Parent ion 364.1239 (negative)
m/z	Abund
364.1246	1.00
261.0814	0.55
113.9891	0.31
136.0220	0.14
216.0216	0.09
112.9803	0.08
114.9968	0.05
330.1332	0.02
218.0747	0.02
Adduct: [M-H]-
Neutral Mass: 365.1310
Formula: C19H19N5OS
Rdbe: 13
Groups: urea, benzene ring, pyridine, pyrrolidine
Smiles: O=C(NCc1nnc(-c2ccccc2)s1)N1CCCC1c1ccncc1
Instrument: Bruker timsTOF Pro 2
Collision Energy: 20 eV
Ccs: 190.9
